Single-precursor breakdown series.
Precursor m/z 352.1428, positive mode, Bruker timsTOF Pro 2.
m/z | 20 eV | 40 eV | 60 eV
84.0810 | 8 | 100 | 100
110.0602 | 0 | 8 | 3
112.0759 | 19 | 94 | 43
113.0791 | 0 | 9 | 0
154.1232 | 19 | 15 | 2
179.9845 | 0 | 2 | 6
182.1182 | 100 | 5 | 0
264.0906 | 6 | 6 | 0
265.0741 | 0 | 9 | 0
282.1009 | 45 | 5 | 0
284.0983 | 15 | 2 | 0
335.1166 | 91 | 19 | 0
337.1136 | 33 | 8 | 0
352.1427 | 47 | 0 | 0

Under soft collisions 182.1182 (C10H16NO2+) leads; under hard collisions 84.0810 (C5H10N+) leads.
Question: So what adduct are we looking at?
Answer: [M+H]+
Question: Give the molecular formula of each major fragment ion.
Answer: 335.1166 C17H20ClN2O3+; 282.1009 C13H17ClN3O2+; 182.1182 C10H16NO2+; 154.1232 C9H16NO+; 112.0759 C6H10NO+; 84.0810 C5H10N+
Question: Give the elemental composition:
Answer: C17H22ClN3O3
Question: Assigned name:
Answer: N-(3-carbamoyl-4-chlorophenyl)-1-(2-methylpropanoyl)piperidine-3-carboxamide
Question: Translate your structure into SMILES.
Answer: CC(C)C(=O)N1CCCC(C(=O)Nc2ccc(Cl)c(C(N)=O)c2)C1
